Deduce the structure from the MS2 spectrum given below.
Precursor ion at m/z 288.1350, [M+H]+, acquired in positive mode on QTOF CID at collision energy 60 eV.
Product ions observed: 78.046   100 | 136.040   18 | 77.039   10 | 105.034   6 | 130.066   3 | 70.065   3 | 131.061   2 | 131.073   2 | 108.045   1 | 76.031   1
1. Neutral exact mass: 287.1270
2. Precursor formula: C15H18N3O3+
3. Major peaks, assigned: 136.040 C7H6NO2+; 78.046 C6H6+; 77.039 C6H5+
4. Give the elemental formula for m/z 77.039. C6H5+
5. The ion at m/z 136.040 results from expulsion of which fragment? C8H12N2O
6. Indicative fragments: 77.039 = phenyl; 70.065 = pyrrolinium (proline/pyrrolidine immonium)
7. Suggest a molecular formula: C15H17N3O3
8. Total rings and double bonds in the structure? 9
9. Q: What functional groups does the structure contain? tertiary amine, nitro, benzene ring, pyrrolidine
10. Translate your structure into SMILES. Cc1cc(C2CCCN2Cc2ccccc2[N+](=O)[O-])no1
